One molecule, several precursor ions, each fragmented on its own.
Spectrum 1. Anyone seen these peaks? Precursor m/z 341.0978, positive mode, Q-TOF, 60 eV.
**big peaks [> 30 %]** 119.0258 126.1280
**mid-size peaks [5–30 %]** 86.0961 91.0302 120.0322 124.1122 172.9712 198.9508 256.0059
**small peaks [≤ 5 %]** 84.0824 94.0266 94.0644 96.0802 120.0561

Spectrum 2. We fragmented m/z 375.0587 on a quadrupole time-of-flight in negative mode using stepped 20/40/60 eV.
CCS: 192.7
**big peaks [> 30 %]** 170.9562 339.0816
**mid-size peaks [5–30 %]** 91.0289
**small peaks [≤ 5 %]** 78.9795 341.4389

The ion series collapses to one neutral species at 340.0905 from 341.0978 as [M+H]+, 340.0893 from 375.0587 as [M+Cl]-.
Anyone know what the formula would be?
C14H21BrN4O
Give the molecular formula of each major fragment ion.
from the [M+H]+ precursor, 198.9508 C6H4BrN2O+, 172.9712 C5H6BrN2+, 126.1280 C8H16N+, 120.0322 C6H4N2O+, 119.0258 C6H3N2O+
Annotated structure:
CC(CN1CCCCC1)NC(=O)Nc1ccncc1Br
Compound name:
1-(3-bromopyridin-4-yl)-3-[1-(piperidin-1-yl)propan-2-yl]urea
